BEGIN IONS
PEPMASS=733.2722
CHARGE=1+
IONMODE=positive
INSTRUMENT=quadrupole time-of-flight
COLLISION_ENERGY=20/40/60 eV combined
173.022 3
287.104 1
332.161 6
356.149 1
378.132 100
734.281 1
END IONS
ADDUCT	[2M+Na]+
FORMULA	C20H21NO5
SMILES	COc1cc(C(=O)N2CCC(C(=O)O)C2)ccc1OCc1ccccc1
